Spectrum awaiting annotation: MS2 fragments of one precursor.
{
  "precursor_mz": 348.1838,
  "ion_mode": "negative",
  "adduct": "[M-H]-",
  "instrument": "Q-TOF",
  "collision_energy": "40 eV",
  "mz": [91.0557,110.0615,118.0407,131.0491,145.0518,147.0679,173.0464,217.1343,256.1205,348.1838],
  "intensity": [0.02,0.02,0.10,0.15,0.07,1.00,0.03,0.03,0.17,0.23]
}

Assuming [M-H]-, what neutral mass results? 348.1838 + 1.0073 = 349.1911 Da.
Mass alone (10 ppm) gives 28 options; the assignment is C20H23N5O, error +2.3 ppm, RDBE 12.
Diagnostic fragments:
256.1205 C13H14N5O-, loss of toluene (C7H8)
147.0679 C7H7N4-, loss of C13H15NO
145.0518 C7H5N4-, loss of C13H17NO
131.0491 C9H7O-, loss of C11H15N5
118.0407 C6H4N3-, loss of C14H18N2O
Candidate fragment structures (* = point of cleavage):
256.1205 *N1CCCCC1C(=O)NCc1nc2cccnc2[nH]1
147.0679 *NCc1nc2cccnc2[nH]1
145.0518 *NCc1nc2cccnc2[nH]1
118.0407 *c1nc2cccnc2[nH]1
Name: 1-benzyl-N-({3H-imidazo[4,5-b]pyridin-2-yl}methyl)piperidine-2-carboxamide; Formula: C20H23N5O; SMILES: O=C(NCc1nc2cccnc2[nH]1)C1CCCCN1Cc1ccccc1
